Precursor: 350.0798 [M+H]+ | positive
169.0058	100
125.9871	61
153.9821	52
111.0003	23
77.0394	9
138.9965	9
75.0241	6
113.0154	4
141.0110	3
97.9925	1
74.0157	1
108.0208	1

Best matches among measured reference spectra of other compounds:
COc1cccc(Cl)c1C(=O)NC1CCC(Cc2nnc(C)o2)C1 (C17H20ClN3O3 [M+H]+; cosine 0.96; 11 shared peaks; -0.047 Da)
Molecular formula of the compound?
C17H16ClNO5
Which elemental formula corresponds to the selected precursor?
C17H17ClNO5+
Annotate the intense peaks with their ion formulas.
169.0058 C8H6ClO2+, 153.9821 C7H3ClO2+, 125.9871 C6H3ClO+, 111.0003 C6H4Cl+, 77.0394 C6H5+
In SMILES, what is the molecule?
COC(=O)c1ccc(NC(=O)c2c(Cl)cccc2OC)cc1OC
Identify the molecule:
methyl 4-(2-chloro-6-methoxybenzamido)-2-methoxybenzoate
Instrument:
Bruker timsTOF Pro 2
Which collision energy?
60 eV
Collision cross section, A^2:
181.9
